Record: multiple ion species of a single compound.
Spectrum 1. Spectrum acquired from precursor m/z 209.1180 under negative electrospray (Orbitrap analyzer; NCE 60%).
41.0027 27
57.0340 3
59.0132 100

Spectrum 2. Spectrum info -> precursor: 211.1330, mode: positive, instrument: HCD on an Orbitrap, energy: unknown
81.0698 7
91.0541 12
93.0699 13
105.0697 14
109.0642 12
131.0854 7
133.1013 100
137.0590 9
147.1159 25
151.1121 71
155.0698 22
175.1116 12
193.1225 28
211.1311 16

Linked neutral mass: 210.1253 from 209.1180 as [M-H]-, 210.1257 from 211.1330 as [M+H]+
{"formula": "C12H18O3", "fragments": "from the [M-H]- precursor, 59.0132 C2H3O2-; 41.0027 C2HO-", "np_class": "Fatty acids > Octadecanoids > Jasmonic acids", "smiles": "CCC=CCC1C(=O)CCC1CC(=O)O", "name": "Jasmonic acid"}
